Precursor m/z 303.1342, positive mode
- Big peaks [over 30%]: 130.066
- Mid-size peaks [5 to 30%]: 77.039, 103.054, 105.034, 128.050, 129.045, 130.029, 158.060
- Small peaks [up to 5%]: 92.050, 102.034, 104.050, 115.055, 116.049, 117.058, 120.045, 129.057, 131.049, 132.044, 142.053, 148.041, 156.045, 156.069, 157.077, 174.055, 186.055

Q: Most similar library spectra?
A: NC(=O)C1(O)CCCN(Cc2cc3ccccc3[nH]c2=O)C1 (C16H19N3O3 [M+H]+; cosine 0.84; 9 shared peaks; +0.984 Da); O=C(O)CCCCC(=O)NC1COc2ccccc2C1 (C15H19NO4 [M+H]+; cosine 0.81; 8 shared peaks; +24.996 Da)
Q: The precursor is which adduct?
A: [M+H]+
Q: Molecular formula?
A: C16H18N2O4
Q: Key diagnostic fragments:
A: 105.034 = benzoyl; 77.039 = phenyl
Q: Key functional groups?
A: carboxylic acid; lactam; benzene ring
Q: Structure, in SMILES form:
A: CC(C)CN1C(=O)c2ccccc2N2C(=O)CCC12C(=O)O
Q: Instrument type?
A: Bruker timsTOF Pro 2
Q: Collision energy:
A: 60 eV
Q: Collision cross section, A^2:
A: 164.1
